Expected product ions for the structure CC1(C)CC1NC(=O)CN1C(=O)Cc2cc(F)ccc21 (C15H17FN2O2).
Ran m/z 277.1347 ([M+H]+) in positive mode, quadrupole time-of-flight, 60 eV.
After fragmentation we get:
m/z|intensité %|attribution
83.030|9|
109.045|100|C7H6F+
116.050|4|
135.048|11|C8H6FN+
136.056|94|C8H7FN+
Ion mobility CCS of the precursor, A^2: 164.8
